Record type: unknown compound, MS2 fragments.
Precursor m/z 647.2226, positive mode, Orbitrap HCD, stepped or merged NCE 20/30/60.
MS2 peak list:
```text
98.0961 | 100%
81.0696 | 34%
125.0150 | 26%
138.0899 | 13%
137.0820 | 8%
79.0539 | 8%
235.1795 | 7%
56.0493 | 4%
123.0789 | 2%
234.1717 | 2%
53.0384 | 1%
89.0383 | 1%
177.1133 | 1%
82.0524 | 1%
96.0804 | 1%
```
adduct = [M+H]+
formula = C30H39ClN6O4S2
name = Deltasonamide 2
smiles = O=S(=O)(c1ccc(S(=O)(=O)N(Cc2ccc(Cl)cc2)C2CCCC2)cc1)N(Cc1ccnc(NC)n1)C1CCC(N)CC1
